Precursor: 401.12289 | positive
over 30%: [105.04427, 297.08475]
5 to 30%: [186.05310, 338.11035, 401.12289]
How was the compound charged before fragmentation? [M+H]+. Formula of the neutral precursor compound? C20H15F3N4O2. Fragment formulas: 338.11035 C19H14F2N3O+, 297.08475 C14H12F3N2O2+, 105.04427 C6H5N2+. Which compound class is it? Benzene and substituted derivatives / Trifluoromethylbenzenes. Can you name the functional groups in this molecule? ketone, nitrile, urea, benzene ring, pyridine, trifluoromethyl. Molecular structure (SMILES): N#Cc1ccc(C2NC(=O)N(c3cccc(C(F)(F)F)c3)C(C)=C2C(C)=O)cn1. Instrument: Orbitrap ID-X. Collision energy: NCE 30.
